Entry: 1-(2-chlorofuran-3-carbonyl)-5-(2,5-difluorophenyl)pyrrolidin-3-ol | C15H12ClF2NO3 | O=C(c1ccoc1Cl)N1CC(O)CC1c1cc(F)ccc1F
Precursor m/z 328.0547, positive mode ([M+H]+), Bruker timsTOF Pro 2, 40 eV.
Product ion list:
72.9844		2 C3H2Cl+
86.9637		5
128.9742		100 C5H2ClO2+
Ion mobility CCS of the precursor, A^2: 162.4
